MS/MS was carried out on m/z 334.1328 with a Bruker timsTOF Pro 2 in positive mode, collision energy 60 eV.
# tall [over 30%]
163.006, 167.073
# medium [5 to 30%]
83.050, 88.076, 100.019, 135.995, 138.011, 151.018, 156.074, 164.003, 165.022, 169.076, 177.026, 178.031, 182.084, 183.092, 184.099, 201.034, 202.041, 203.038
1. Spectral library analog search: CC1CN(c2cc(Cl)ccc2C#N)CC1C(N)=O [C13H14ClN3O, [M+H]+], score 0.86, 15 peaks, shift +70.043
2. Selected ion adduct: [M+H]+
3. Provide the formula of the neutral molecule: C17H20ClN3O2
4. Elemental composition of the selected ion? C17H21ClN3O2+
5. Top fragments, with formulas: 203.038 C11H8ClN2+; 202.041 C12H9ClN+; 184.099 C12H12N2+; 183.092 C12H11N2+; 169.076 C11H9N2+; 167.073 C12H9N+; 163.006 C8H4ClN2+; 135.995 C7H3ClN+
6. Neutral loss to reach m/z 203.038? C6H13NO2
7. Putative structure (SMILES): CC1CN(c2cc(Cl)ccc2C#N)CC1C(=O)N1CCOCC1
